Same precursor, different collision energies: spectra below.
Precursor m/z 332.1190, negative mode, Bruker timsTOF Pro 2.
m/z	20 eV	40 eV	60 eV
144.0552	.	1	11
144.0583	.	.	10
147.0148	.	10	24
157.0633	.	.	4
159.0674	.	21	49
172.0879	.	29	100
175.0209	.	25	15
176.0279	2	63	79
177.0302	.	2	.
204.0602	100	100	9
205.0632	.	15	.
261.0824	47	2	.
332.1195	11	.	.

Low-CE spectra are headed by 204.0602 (C10H10N3S-); high-CE spectra are headed by 172.0879 (C10H10N3-).
Give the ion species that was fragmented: [M-H]-
Key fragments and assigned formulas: 261.0824 C12H13N4OS-; 204.0602 C10H10N3S-; 176.0279 C8H6N3S-; 172.0879 C10H10N3-; 144.0583 C8H6N3-
What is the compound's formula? C15H19N5O2S
What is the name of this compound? 3-ethyl-1-{2-[(4-ethyl-5-phenyl-4H-1,2,4-triazol-3-yl)sulfanyl]acetyl}urea
SMILES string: N(C(=O)CSc1nnc(-c2ccccc2)n1CC)C(=O)NCC
